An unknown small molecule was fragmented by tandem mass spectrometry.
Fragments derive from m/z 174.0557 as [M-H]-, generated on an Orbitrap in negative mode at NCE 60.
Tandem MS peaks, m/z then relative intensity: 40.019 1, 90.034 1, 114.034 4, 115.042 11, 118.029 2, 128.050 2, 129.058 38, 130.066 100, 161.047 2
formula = C10H9NO2
groups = carboxylic acid; benzene ring; indole
smiles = Cc1ccc2[nH]c(C(=O)O)cc2c1
